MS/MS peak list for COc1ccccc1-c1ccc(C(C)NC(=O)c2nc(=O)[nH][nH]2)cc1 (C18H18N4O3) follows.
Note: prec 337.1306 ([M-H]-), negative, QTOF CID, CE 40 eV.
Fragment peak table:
- above 30% of base peak: 84.021 [C2H2N3O-]
- 5-30%: 183.080 [C13H11O-] 195.078 195.086
CCS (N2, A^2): 196.3
